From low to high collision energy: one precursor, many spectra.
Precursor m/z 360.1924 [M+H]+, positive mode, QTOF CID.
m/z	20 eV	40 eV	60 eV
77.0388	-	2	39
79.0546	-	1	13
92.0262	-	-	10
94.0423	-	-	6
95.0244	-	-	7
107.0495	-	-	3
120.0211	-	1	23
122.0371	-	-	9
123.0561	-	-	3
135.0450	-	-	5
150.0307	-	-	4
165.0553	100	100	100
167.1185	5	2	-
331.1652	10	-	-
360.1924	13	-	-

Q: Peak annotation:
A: 331.1652 C18H23N2O4+, 165.0553 C9H9O3+, 79.0546 C6H7+, 77.0388 C6H5+
Q: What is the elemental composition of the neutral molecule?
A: C19H25N3O4
Q: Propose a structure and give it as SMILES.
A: CCn1nccc1C1OCCC1CNCc1cc(OC)c2c(c1)OCO2
